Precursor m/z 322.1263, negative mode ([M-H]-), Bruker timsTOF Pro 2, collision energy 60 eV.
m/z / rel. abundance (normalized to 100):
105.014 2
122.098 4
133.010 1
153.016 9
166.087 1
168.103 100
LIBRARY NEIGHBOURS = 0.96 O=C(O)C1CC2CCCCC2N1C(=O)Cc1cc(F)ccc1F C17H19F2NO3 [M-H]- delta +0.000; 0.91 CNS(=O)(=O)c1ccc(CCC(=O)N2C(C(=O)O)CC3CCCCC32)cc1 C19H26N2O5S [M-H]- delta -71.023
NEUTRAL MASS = 323.1333
CANDIDATE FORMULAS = C9H21ClF3N5O2 (0.0 ppm), C17H19F2NO3 (+0.9 ppm), C12H20ClF2N5O (+3.5 ppm), C14H23F2NO3S (-9.6 ppm); 38 CHNOPSFCl formulas within 10 ppm
FORMULA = C17H19F2NO3
FRAGMENTS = 168.103 C9H14NO2-; 153.016 C8H3F2O-; 122.098 C8H12N-
GROUPS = carboxylic acid; amide; benzene ring; pyrrolidine; aryl fluoride
SMILES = O=C(O)C1CC2CCCCC2N1C(=O)Cc1cccc(F)c1F
